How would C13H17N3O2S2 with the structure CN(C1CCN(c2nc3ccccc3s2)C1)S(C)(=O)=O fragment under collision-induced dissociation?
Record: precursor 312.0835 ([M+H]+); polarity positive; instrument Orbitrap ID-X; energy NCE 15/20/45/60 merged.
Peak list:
**>30%** 312.083 [C13H18N3O2S2+]
**5-30%** 70.065 [C4H8N+] 136.021 [C7H6NS+] 163.032 [C8H7N2S+] 164.040 [C8H8N2S+]
**<5%** 68.049 [C4H6N+] 177.048 [C9H9N2S+] 203.064 [C11H11N2S+]
